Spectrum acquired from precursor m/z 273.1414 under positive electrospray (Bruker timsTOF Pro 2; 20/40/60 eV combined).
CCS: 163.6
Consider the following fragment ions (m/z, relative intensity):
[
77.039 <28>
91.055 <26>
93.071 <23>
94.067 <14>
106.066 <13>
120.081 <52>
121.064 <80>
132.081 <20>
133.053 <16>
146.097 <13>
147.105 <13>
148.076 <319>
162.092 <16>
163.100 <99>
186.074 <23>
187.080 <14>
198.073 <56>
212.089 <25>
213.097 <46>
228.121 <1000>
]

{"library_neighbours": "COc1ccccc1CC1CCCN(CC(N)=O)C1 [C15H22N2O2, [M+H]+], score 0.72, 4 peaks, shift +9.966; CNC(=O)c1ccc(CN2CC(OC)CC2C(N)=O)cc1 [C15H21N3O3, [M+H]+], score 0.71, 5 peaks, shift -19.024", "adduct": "[M+H]+", "formula": "C13H18F2N2O2", "groups": "amide, aniline nitrogen, benzene ring", "smiles": "C(CC)(Nc1ccc(C)c(OCC(F)F)c1)C(N)=O"}
